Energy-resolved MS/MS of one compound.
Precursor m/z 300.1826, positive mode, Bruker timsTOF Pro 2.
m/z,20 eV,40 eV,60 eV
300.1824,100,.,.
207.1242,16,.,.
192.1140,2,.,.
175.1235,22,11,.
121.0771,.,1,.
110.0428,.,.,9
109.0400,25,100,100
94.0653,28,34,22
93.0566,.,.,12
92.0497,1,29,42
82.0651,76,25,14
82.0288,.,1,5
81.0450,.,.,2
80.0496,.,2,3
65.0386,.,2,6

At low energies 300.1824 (C16H22N5O+) dominates the spectrum; 109.0400 (C5H5N2O+) does so at high energies.
ADDUCT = [M+H]+
FRAGMENTS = 207.1242 C10H15N4O+; 175.1235 C11H15N2+; 109.0400 C5H5N2O+; 94.0653 C6H8N+; 92.0497 C6H6N+; 82.0651 C5H8N+
FORMULA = C16H21N5O
SMILES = Cn1cc(C(=O)NC2CCN(Cc3cccnc3)CC2)cn1
